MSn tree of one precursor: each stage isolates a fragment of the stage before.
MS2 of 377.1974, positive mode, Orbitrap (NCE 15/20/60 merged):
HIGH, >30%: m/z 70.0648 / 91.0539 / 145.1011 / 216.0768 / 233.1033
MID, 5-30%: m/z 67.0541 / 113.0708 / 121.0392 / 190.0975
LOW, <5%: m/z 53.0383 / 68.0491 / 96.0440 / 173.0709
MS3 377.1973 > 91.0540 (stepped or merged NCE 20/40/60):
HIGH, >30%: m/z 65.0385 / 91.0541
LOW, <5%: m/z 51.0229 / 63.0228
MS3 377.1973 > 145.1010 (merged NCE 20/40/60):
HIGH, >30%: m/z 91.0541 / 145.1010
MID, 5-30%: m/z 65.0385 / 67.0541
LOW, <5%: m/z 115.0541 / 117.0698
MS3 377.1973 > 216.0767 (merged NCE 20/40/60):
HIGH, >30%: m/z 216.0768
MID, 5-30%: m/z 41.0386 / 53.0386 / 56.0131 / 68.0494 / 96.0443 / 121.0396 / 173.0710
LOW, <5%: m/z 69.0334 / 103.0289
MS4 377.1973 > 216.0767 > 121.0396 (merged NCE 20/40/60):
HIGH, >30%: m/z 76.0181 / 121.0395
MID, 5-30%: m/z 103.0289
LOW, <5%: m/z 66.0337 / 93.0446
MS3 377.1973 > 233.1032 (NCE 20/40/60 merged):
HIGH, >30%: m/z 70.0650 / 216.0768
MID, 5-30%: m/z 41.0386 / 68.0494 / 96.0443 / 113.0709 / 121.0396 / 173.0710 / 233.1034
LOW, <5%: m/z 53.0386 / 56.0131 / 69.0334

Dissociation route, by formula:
C22H25N4O2+ -(C15H18N4O2)-> C7H7+
C22H25N4O2+ -(C11H12N4O2)-> C11H13+
C22H25N4O2+ -(C11H15N)-> C11H10N3O2+ -(C5H5NO)-> C6H5N2O+
C22H25N4O2+ -(C11H12)-> C11H13N4O2+
{"adduct": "[M+H]+", "formula": "C22H24N4O2", "smiles": "N#Cc1ccc(OC2CCN(C(=O)NC(c3ccccc3)C3CCC3)C2)nc1"}
